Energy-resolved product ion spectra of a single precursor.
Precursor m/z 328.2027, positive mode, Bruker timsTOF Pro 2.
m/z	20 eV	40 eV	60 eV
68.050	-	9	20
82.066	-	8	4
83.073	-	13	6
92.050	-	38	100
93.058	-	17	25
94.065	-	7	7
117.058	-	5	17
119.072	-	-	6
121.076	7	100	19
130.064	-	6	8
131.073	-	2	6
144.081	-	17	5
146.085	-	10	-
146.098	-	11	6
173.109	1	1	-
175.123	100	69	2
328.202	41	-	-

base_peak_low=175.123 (C11H15N2+); base_peak_high=92.050 (C6H6N+)
{"adduct": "[M+H]+", "fragments": "175.123 C11H15N2+; 146.098 C10H12N+; 144.081 C10H10N+; 121.076 C7H9N2+; 117.058 C8H7N+; 93.058 C6H7N+; 92.050 C6H6N+; 83.073 C5H9N+", "formula": "C19H25N3O2", "smiles": "COc1cc(NC2CCN(Cc3ccccn3)CC2)cc(OC)c1"}
